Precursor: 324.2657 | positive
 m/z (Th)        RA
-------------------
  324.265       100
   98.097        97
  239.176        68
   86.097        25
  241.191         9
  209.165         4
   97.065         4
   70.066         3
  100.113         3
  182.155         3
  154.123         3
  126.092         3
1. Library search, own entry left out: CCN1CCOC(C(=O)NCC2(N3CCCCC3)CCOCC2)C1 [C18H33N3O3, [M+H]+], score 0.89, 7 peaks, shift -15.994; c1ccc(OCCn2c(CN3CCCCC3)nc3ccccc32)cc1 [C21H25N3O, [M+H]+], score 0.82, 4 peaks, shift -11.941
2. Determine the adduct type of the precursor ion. [M+H]+
3. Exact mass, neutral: 323.2573
4. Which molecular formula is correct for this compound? C18H33N3O2
5. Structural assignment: CCN(CC(=O)NCC1(N2CCCCC2)CCOCC1)C1CC1
6. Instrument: Bruker timsTOF Pro 2
7. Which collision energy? 20/40/60 eV combined
